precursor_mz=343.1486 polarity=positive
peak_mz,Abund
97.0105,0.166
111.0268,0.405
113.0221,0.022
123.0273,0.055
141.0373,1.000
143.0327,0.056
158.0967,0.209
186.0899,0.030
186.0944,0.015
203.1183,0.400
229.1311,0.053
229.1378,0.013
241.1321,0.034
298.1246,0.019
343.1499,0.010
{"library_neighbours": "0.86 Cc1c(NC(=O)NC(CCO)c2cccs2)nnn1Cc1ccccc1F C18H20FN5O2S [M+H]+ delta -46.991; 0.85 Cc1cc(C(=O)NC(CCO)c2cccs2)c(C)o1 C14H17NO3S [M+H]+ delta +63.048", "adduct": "[M+H]+", "neutral_mass": "342.1402", "candidate_formulas": "C24H19FO (-2.0 ppm), C19H22N2O2S (+3.3 ppm), C11H18F4N6O2 (-4.1 ppm), C16H26ClF3S (+5.1 ppm), C13H22ClF3N4O (-6.1 ppm); 63 CHNOPSFCl formulas within 10 ppm", "formula": "C19H22N2O2S", "fragments": "241.1321 C15H17N2O+, 203.1183 C12H15N2O+, 158.0967 C11H12N+, 141.0373 C7H9OS+, 123.0273 C7H7S+, 111.0268 C6H7S+, 97.0105 C5H5S+", "groups": "amide, alcohol, benzene ring, indole, thiophene", "smiles": "C(=O)(Cc1c[nH]c2c(CC)cccc12)NC(CCO)c1cccs1", "instrument": "Bruker timsTOF Pro 2", "collision_energy": "20 eV", "ccs": "177.5"}
